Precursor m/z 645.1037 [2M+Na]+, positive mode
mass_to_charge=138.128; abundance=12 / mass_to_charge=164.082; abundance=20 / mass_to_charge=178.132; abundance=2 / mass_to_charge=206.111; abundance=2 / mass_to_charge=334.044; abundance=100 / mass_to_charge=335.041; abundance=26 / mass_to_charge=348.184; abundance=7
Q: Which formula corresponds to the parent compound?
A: C14H14ClNO5
Q: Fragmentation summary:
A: 334.044 C14H14ClNNaO5+
Q: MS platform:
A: Bruker timsTOF Pro 2
Q: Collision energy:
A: 60 eV
Q: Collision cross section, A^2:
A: 288.5
